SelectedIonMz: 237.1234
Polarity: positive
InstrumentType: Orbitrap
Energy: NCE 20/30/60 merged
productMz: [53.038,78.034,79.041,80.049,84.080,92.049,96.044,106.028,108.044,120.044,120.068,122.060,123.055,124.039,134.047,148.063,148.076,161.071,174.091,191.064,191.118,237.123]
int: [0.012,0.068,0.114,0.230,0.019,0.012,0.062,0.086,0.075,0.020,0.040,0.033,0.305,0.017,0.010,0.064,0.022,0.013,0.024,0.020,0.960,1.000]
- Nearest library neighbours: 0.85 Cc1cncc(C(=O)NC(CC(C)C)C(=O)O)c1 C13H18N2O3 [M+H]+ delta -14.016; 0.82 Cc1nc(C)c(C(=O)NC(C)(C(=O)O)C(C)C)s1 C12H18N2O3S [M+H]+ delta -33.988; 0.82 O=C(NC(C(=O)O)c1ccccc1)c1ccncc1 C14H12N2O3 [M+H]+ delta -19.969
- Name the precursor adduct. [M+H]+
- Possible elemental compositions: C12H16N2O3 (+0.1 ppm), C10H18F2N2S (+1.0 ppm), C7H17ClN6O (+3.8 ppm), C6H17N6O2P (+4.5 ppm), C9H17FN2O4 (-4.7 ppm)
- Elemental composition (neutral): C12H16N2O3
- SMILES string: CC(NC(=O)c1cccnc1)(C(=O)O)C(C)C
